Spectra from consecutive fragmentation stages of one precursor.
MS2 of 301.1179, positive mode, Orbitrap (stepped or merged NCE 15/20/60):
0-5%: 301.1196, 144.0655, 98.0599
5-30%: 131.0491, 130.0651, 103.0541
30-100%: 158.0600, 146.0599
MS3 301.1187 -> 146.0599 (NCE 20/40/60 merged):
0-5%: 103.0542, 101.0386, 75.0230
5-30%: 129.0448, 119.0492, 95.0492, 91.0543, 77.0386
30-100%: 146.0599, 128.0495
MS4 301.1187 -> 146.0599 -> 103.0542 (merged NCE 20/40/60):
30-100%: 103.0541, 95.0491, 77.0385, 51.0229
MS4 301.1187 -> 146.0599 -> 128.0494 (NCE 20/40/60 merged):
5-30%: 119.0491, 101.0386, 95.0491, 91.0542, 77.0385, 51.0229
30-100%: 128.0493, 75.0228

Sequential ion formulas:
C16H17N2O4+ -(C7H9NO3)-> C9H8NO+ -(CHNO)-> C8H7+
C16H17N2O4+ -(C7H9NO3)-> C9H8NO+ -(H2O)-> C9H6N+
Adduct	[M+H]+
Formula	C16H16N2O4
Smiles	O=C(NCc1c[nH]c(=O)c2ccccc12)C1CCC1C(=O)O
